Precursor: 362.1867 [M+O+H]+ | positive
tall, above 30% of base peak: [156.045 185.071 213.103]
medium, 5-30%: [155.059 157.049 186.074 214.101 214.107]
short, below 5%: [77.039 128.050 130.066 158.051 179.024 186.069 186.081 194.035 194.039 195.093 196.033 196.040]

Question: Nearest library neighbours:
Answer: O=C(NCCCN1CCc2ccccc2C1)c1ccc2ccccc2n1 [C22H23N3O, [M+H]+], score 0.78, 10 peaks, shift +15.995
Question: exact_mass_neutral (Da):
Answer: 345.1841
Question: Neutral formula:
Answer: C22H23N3O
Question: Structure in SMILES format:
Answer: O=C(NCCCN1CCc2ccccc2C1)c1cccc2cccnc12
Question: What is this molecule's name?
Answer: N-[3-(1,2,3,4-tetrahydroisoquinolin-2-yl)propyl]quinoline-8-carboxamide
Question: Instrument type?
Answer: Bruker timsTOF Pro 2
Question: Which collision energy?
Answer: 40 eV
Question: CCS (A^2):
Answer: 189.8
